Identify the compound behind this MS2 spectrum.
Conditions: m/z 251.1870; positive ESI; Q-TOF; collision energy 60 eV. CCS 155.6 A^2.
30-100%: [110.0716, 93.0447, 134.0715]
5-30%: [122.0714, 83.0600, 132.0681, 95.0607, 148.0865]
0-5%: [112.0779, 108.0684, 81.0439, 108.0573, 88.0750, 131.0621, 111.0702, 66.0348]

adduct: [M+H]+
neutral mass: 250.1794
precursor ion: C13H23N4O+
fragments: 122.0714 C6H8N3+, 110.0716 C5H8N3+, 93.0447 C5H5N2+
formula: C13H22N4O
rdbe: 5
groups: tertiary amine; aniline nitrogen; morpholine; pyrimidine
smiles: Cc1cnc(NCC(C)(C)N2CCOCC2)nc1
